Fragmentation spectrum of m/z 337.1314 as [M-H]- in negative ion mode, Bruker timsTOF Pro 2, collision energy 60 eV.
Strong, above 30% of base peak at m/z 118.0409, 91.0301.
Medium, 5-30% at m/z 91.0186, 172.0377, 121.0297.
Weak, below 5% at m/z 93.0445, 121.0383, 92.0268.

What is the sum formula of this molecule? C18H18N4O3. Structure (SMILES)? c1c(C(=O)NC(c2nnc3ccccn23)C(C)C)ccc2c1OCO2.
